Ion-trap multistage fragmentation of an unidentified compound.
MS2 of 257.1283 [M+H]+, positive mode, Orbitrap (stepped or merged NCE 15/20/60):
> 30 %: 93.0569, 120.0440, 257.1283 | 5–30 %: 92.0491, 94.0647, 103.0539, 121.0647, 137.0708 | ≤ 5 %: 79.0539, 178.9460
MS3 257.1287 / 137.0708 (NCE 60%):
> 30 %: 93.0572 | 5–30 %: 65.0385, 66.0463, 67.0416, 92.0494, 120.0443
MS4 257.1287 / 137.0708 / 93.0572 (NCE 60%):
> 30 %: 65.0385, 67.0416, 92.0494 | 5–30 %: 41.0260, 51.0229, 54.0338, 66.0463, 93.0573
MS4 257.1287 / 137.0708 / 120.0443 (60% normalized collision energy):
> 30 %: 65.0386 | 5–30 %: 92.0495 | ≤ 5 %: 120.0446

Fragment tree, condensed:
C15H17N2O2+, minus C8H8O gives C7H9N2O+, minus CH2NO gives C6H7N+
C15H17N2O2+, minus C8H8O gives C7H9N2O+, minus H3N gives C7H6NO+
formula	C15H16N2O2
smiles	O=C(Cc1cccnc1)NC(CO)c1ccccc1
